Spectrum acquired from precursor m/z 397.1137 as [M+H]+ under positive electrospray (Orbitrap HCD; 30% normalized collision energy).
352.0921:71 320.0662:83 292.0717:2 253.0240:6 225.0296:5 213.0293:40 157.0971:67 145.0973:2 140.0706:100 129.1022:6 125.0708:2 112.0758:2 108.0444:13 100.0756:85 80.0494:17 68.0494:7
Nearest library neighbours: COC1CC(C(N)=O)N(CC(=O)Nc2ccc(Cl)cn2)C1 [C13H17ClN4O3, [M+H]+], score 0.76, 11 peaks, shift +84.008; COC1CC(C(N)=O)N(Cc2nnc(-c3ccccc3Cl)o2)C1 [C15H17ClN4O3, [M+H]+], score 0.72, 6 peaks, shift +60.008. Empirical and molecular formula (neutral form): C17H18F2N4O3S. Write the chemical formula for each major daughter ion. 352.0921 C16H16F2N3O2S+; 320.0662 C15H12F2N3OS+; 157.0971 C7H13N2O2+; 140.0706 C7H10NO2+; 100.0756 C5H10NO+. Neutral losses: CH3NO (formamide (or NH3 + CO)) to 352.0921. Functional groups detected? amide, methoxy, tertiary amine, benzene ring, pyrrolidine, thiazole, aryl fluoride. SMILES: COC1CC(C(N)=O)N(CC(=O)Nc2nc(-c3ccc(F)c(F)c3)cs2)C1.
